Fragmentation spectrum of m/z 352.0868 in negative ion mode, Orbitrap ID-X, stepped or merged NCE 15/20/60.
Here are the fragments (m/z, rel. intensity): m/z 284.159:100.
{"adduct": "[M+Cl]-", "candidate_formulas": "C13H21Cl2N5 (0.0 ppm), C16H16FN3O3 (-0.5 ppm), C10H17FN7O2P (+2.7 ppm), C11H25ClNO5P (+4.8 ppm); 26 CHNOPSFCl formulas within 5 ppm", "formula": "C16H16FN3O3"}
